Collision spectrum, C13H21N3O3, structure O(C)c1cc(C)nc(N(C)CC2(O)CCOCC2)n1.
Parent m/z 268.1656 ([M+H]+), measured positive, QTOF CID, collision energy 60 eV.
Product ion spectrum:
m/e | 71.061 | 77.039 | 81.045 | 83.024 | 84.045 | 93.046 | 95.061 | 123.056 | 124.064 | 154.097 | 166.098 | 190.098
Int. | 33 | 38 | 34 | 36 | 42 | 29 | 45 | 100 | 42 | 25 | 30 | 25
ann | - | C6H5+ | C4H5N2+ | - | C4H6NO+ | C5H5N2+ | C5H7N2+ | C6H7N2O+ | C6H8N2O+ | C7H12N3O+ | C8H12N3O+ | C10H12N3O+
CCS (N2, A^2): 158.9
